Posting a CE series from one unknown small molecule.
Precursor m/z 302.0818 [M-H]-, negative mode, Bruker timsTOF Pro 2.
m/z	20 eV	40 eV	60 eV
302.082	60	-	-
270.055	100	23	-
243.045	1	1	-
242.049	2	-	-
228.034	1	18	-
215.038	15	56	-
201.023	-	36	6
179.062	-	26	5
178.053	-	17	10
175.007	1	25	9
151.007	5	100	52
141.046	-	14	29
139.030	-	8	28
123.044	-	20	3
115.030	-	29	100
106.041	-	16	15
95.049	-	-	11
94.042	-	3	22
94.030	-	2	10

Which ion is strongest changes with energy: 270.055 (C13H9ClN5-) at the low end, 115.030 (C7H3N2-) at the high end.
{"fragments": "270.055 C13H9ClN5-; 228.034 C12H7ClN3-; 215.038 C12H8ClN2-; 201.023 C11H6ClN2-; 179.062 C12H7N2-; 175.007 C9H4ClN2-; 151.007 C7H4ClN2-; 141.046 C9H5N2-", "formula": "C14H14ClN5O", "smiles": "COC1CN(c2ccc(C#N)c(Cl)c2)CC1c1c[nH]nn1", "name": "2-chloro-4-[(3S,4S)-3-methoxy-4-(1H-1,2,3-triazol-4-yl)pyrrolidin-1-yl]benzonitrile"}
